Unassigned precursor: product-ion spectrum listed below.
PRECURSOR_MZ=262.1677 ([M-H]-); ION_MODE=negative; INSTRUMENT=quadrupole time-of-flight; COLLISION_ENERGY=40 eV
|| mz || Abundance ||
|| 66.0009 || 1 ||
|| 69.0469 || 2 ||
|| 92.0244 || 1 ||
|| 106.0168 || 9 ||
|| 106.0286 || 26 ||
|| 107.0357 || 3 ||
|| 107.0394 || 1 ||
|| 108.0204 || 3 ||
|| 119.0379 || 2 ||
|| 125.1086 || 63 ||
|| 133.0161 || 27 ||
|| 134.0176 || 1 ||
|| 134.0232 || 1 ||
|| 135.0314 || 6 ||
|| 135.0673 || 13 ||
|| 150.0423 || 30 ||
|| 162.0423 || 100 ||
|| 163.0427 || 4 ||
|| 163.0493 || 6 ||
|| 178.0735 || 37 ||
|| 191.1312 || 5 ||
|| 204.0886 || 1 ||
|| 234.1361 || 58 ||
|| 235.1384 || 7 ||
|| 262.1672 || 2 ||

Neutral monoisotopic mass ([M-H]-): 262.1677 + 1.0073 = 263.1750 Da
Note: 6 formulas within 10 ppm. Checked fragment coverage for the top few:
C13H21N5O +1.4 ppm, 87%
C10H22FN5O2 -3.0 ppm, 19%
C13H29NS2 +3.2 ppm, 25%
C11H26N3O2P -4.9 ppm, 16%
C12H26ClN3O -5.6 ppm, 16%
m/z 119.0379 fits C13H21N5O (as C5H3N4-) and rules out C13H29NS2.
The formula C13H21N5O best accounts for the observed fragments, at +1.4 ppm and RDBE 6.
Product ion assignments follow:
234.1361 C11H16N5O-, loss of ethylene (C2H4)
178.0735 C7H8N5O-, loss of C6H12
162.0423 C6H4N5O-, loss of C7H16
150.0423 C5H4N5O-, loss of C8H16
135.0314 C5H3N4O-, loss of C8H17N
133.0161 C5HN4O-, loss of C8H19N
Compound: CCC(CC)CN(CC)c1nc(=O)c2cn[nH]c2[nH]1; Formula: C13H21N5O
